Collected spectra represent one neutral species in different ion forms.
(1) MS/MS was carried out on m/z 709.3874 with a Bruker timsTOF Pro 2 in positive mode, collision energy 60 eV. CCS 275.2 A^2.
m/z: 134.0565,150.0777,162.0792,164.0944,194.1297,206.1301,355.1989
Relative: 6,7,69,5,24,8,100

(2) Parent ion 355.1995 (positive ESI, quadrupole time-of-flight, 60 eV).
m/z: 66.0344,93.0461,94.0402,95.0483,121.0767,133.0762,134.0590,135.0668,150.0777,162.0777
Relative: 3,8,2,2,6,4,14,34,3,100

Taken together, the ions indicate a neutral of 354.1901 from 709.3874 as [2M+H]+; 354.1922 from 355.1995 as [M+H]+.
Formula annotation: C17H22N8O. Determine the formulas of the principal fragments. from the [M+H]+ precursor, 162.0777 C7H8N5+, 135.0668 C6H7N4+, 133.0762 C8H9N2+, 121.0767 C7H9N2+, 93.0461 C5H5N2+. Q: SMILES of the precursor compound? O=C1CCC(CNc2ccc3nnc(C)n3n2)C(c2cnn(C)c2)N1C.
